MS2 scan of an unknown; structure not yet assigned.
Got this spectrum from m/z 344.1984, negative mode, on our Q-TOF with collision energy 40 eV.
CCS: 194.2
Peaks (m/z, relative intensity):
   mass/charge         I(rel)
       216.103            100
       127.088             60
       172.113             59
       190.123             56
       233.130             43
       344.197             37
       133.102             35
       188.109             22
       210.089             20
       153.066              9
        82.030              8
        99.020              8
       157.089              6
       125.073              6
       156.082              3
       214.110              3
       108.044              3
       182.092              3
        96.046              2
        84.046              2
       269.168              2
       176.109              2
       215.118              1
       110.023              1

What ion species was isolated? [M-H]-
Based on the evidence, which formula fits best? C19H27N3O3
Functional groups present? amide; lactam; benzene ring
2D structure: CC(C)(C)c1ccc(C(=O)NCC(=O)NC2CCNC(=O)CC2)cc1
